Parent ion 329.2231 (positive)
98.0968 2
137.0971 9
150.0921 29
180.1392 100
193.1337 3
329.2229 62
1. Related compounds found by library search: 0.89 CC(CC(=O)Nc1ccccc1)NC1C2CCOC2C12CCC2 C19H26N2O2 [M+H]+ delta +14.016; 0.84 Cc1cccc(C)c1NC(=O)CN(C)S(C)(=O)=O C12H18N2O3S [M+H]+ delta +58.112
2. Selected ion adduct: [M+H]+
3. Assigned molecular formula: C20H28N2O2
4. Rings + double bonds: 8
5. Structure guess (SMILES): CC(CC(=O)N(C)c1ccccc1)NC1C2CCOC2C12CCC2
6. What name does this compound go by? N-methyl-3-({4-oxaspiro[bicyclo[3.2.0]heptane-6,1'-cyclobutan]-7-yl}amino)-N-phenylbutanamide
7. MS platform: Bruker timsTOF Pro 2
8. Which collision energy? 20 eV
9. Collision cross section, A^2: 184.4
